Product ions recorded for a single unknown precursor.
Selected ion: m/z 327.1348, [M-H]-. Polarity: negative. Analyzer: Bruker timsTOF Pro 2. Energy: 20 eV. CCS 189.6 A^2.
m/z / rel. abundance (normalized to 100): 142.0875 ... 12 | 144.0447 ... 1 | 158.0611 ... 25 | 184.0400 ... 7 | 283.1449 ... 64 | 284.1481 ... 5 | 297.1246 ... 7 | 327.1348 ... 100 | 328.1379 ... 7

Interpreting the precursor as [M-H]- gives M = 327.1348 + 1.0073, i.e. 328.1421 Da.
The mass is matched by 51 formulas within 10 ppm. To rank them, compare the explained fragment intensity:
C18H20N2O4 -0.7 ppm, 91%
C9H22FN6O4P -1.0 ppm, 91%
C13H21ClN6O2 +1.9 ppm, 85%
Equal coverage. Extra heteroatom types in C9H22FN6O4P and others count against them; C18H20N2O4 stands (-0.7 ppm, RDBE 10).
Explaining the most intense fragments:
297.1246 C17H17N2O3-, loss of formaldehyde (CH2O)
283.1449 C17H19N2O2-, loss of carbon dioxide (CO2)
184.0400 C11H6NO2-, loss of C7H13NO2
158.0611 C10H8NO-, loss of C8H11NO3
142.0875 C7H12NO2-, loss of C11H7NO2
Which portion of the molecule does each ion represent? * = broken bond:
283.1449 *C1(C)CN(C(=O)Cn2ccc(=O)c3ccccc32)CC1C
184.0400 *C(=O)Cn1ccc(=O)c2ccccc21
158.0611 *Cn1ccc(=O)c2ccccc21
142.0875 *N1CC(C)C(C)(C(=O)O)C1
So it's CC1CN(C(=O)Cn2ccc(=O)c3ccccc32)CC1(C)C(=O)O, which fits C18H20N2O4.
